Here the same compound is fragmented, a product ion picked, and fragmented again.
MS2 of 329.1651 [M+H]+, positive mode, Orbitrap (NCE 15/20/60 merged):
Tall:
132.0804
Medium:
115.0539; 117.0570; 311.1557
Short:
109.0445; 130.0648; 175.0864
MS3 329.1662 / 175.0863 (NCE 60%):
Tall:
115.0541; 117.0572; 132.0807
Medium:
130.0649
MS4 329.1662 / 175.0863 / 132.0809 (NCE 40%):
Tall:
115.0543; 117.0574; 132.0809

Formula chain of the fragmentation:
C19H22FN2O2+, minus C9H11FO gives C10H11N2O+, minus CHNO gives C9H10N+
1. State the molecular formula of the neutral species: C19H21FN2O2
2. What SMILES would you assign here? CC(Cc1ccccc1F)NC(=O)NC1Cc2ccccc2C1O
